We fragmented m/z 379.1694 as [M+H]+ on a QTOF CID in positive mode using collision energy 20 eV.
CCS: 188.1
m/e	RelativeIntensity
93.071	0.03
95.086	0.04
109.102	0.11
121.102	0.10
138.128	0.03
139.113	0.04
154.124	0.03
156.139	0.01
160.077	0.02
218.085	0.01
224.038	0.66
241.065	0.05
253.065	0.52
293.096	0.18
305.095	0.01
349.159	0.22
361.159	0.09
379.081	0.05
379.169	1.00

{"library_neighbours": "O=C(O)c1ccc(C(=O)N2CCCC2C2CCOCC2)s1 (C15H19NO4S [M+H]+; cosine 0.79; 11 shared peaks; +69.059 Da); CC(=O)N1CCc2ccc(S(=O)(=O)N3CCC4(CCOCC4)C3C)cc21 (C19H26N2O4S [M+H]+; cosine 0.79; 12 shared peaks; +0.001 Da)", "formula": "C19H26N2O4S", "fragments": "349.159 C18H25N2O3S+; 293.096 C14H17N2O3S+; 224.038 C10H10NO3S+; 121.102 C9H13+; 109.102 C8H13+", "groups": "lactam, sulfonamide, benzene ring, pyrrolidine", "smiles": "O=C1CCCc2cc(S(=O)(=O)N3CCCC3C3CCOCC3)ccc2N1"}
